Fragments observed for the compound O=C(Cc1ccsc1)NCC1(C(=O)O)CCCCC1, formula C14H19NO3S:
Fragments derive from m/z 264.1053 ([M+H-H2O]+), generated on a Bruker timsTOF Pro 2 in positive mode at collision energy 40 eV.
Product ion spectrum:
BIG PEAKS (>30%): 95.0864 [C7H11+], 97.0114 [C5H5S+], 112.1128 [C7H14N+]
MID-SIZE PEAKS (5-30%): 93.0705 [C7H9+], 125.0065 [C6H5OS+], 126.0366 [C6H8NS+]
SMALL PEAKS (<5%): 81.0727, 111.0276, 140.1078 [C8H14NO+]
CCS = 161.5
